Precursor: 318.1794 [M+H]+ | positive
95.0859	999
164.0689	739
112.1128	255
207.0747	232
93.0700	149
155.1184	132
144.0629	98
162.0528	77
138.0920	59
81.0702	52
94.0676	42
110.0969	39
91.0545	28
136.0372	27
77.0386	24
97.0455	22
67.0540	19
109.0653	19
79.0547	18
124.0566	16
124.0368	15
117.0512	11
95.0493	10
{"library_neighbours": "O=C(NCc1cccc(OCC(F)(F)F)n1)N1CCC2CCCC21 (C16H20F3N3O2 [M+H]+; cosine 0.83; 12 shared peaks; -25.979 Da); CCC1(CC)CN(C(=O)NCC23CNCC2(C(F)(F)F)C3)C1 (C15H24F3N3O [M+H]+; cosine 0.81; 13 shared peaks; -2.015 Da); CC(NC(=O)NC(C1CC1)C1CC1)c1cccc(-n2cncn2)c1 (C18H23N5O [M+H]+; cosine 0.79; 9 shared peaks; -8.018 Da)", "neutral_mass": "317.1715", "formula": "C15H22F3N3O", "rdbe": "5", "smiles": "C1CCC2(C1)CN(C(=O)NCC13CNCC1(C(F)(F)F)C3)C2", "name": "rac-N-{[(1R,5S)-5-(trifluoromethyl)-3-azabicyclo[3.1.0]hexan-1-yl]methyl}-2-azaspiro[3.4]octane-2-carboxamide", "instrument": "Bruker timsTOF Pro 2", "collision_energy": "40 eV", "ccs": "171.7"}
